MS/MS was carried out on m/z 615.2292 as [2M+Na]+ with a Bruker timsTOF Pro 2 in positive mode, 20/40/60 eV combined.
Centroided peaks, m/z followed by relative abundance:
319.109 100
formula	C14H20N2O3S
precursor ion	C28H40N4NaO6S2+
